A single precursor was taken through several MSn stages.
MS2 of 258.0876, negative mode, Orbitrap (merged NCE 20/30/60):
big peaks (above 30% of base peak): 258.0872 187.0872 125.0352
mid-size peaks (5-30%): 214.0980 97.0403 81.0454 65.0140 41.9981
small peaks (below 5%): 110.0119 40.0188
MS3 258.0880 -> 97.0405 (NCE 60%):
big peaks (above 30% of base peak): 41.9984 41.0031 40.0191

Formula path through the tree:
C13H12N3O3- -(C9H7NO2)-> C4H5N2O-
- What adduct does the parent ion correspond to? [M-H]-
- what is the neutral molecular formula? C13H13N3O3
- Structural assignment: Cc1ccc(NC(=O)c2cc(C(=O)O)nn2C)cc1
